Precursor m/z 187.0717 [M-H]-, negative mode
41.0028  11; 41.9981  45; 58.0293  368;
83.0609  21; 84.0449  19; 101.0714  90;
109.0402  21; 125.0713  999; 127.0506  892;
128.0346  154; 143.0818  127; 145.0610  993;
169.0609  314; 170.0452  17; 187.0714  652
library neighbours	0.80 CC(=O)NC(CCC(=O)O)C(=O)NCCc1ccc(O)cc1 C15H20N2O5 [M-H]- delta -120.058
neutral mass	188.0797
formula	C7H12N2O4
class	Amino acids, peptides, and analogues
smiles	CC(=O)NC(CCC(N)=O)C(=O)O
name	N-Acetyl-L-glutamine
reported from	Caenorhabditis elegans
instrument	Orbitrap ID-X
collision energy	20% (normalized)
